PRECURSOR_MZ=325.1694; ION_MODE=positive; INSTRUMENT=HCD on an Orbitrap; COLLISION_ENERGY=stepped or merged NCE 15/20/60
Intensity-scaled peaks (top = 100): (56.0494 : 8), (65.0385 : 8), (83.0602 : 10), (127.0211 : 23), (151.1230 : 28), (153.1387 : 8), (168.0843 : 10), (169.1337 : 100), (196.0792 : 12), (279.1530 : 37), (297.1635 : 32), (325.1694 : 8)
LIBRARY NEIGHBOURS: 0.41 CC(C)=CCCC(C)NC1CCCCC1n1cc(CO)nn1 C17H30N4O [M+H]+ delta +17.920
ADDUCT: [M+H]+
FORMULA: C15H24N4O2S
SMILES: CCCc1nnsc1C(=O)N1CCN(CC(O)C2CC2)CC1
